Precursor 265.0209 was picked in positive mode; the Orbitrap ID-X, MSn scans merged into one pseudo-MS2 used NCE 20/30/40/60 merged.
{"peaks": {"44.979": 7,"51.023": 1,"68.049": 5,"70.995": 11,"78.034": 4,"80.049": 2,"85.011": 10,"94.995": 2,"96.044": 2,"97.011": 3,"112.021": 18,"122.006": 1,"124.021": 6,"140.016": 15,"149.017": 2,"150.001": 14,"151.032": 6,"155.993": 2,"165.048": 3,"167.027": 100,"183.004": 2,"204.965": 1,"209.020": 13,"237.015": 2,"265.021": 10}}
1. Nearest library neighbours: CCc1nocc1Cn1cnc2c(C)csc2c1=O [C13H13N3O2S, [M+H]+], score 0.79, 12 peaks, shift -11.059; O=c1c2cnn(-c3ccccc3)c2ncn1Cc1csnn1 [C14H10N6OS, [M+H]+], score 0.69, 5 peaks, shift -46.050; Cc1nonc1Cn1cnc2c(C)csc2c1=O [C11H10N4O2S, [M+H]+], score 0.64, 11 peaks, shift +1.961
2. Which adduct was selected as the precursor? [M+H]+
3. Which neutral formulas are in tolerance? C8H10FN2O3PS (+0.9 ppm), C10H8N4OS2 (-1.2 ppm), C7H12ClF2O4P (+2.4 ppm); 21 CHNOPSFCl formulas within 5 ppm
4. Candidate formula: C10H8N4OS2
5. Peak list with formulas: 167.027 C7H7N2OS+; 151.032 C7H7N2S+; 150.001 C7H4NOS+
6. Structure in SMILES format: Cc1csc2c(=O)n(Cc3csnn3)cnc12
